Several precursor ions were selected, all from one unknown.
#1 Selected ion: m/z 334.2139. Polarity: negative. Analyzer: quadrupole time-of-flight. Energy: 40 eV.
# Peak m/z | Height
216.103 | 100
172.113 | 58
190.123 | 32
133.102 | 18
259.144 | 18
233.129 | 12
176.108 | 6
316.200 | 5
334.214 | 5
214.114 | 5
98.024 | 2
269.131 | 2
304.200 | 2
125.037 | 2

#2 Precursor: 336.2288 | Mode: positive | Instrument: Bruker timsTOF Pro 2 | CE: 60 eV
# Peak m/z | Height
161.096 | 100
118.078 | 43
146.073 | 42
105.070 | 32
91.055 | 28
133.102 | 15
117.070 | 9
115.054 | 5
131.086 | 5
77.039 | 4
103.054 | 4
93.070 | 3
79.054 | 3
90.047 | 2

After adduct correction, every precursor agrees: 335.2212 from 334.2139 as [M-H]-; 335.2215 from 336.2288 as [M+H]+.
1. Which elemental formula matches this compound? C18H29N3O3
2. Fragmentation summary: from the [M+H]+ precursor, 161.096 C11H13O+, 146.073 C8H8N3+, 133.102 C10H13+, 118.078 C9H10+, 117.070 C9H9+
3. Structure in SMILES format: CN(C)CC(CO)NC(=O)CNC(=O)c1ccc(C(C)(C)C)cc1
4. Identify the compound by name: 2-[(4-tert-butylphenyl)formamido]-N-[1-(dimethylamino)-3-hydroxypropan-2-yl]acetamide
